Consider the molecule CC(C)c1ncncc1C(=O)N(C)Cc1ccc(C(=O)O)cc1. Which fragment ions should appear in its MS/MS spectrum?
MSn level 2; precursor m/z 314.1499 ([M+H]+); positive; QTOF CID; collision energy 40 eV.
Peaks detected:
strong (>30%): m/z 107.050; 135.044; 149.071
medium (5-30%): m/z 94.066; 121.077; 131.061; 296.140
Collision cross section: 175.0
